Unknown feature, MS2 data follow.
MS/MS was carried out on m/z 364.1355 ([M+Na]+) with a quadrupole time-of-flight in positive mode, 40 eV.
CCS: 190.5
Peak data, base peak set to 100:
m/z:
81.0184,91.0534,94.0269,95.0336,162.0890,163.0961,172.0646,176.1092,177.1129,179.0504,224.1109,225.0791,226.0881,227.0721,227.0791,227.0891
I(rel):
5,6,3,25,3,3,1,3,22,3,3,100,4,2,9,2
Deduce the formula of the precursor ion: C17H24FNNaO3S+
Note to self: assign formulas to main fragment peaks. 225.0791 C9H16NNaO2S+, 162.0890 C8H13NNaO+, 91.0534 C7H7+
Ion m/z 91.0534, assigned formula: C7H7+
Which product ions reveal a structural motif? 91.0534 = benzyl/tropylium
Which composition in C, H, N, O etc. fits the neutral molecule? C17H24FNO3S
Annotation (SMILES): C1CCCCC1CNC(=O)CS(=O)Cc1cc(F)ccc1OC
